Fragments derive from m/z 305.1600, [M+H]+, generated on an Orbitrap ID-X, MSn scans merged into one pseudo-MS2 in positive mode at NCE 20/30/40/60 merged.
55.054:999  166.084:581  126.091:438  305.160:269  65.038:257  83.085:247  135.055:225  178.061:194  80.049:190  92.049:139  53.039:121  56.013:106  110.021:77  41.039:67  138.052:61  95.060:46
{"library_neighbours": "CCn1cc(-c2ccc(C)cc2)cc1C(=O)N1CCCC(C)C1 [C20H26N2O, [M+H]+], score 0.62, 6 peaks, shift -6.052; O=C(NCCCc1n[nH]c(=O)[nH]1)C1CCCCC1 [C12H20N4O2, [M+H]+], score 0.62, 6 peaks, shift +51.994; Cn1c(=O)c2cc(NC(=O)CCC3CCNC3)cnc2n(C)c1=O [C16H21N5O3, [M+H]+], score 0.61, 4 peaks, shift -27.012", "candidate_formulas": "C9H21N8O2P (+0.7 ppm), C10H20F4N4O2 (+1.6 ppm), C13H22F2N4S (-2.0 ppm), C15H20N4O3 (-2.7 ppm), C15H23ClF2N2 (+3.1 ppm); 11 CHNOPSFCl formulas within 5 ppm", "formula": "C15H20N4O3", "precursor_ion": "C15H21N4O3+", "groups": "amide, piperidine, pyrimidine", "smiles": "CC1CCN(C(=O)C(=O)N2CCc3c(nc[nH]c3=O)C2)CC1"}
